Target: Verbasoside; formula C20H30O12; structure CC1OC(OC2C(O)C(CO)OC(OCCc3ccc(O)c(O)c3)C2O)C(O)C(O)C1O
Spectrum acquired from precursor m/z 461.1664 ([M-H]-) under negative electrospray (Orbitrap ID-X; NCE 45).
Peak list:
{"data": [[59.013, 20, "C2H3O2-"], [71.013, 30, "C3H3O2-"], [85.029, 18, "C4H5O2-"], [89.024, 13, "C3H5O3-"], [95.013, 14, "C5H3O2-"], [101.024, 7, "C4H5O3-"], [113.024, 100, "C5H5O3-"], [119.035, 3, "C4H7O4-"], [135.045, 49, "C8H7O2-"], [143.034, 3, "C6H7O4-"], [153.055, 3, "C8H9O3-"], [161.045, 3, "C6H9O5-"], [297.097, 3, "C14H17O7-"], [315.108, 8, "C14H19O8-"]]}
